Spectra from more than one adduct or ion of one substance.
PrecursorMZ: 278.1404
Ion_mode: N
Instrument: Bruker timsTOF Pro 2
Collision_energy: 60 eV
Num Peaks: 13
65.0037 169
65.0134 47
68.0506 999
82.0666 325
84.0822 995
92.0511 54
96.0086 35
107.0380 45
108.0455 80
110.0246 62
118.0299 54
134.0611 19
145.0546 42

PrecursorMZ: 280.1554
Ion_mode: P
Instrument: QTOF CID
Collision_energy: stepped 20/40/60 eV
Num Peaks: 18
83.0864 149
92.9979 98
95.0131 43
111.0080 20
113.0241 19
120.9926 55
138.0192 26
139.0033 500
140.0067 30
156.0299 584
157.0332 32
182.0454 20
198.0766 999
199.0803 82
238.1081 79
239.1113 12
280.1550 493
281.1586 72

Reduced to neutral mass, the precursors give 279.1477 from 278.1404 as [M-H]-; 279.1481 from 280.1554 as [M+H]+.
1. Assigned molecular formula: C15H21NO4
2. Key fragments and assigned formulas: from the [M-H]- precursor, 110.0246 C5H4NO2-; 84.0822 C5H10N-; 82.0666 C5H8N-; 68.0506 C4H6N-; 65.0037 C4HO-
3. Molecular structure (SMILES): CC(C)N(C(=O)c1cc(C(=O)O)co1)C1CC(C)(C)C1
